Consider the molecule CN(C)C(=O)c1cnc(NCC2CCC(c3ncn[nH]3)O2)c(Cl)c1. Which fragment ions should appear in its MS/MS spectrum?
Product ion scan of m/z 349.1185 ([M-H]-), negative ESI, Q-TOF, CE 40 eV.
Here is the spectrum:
94.0410 = 0.03; 107.0480 = 0.03; 108.0567 = 1.00; 162.0669 = 0.17; 198.0438 = 0.46; 224.0601 = 0.08
Ion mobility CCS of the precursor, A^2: 186.1
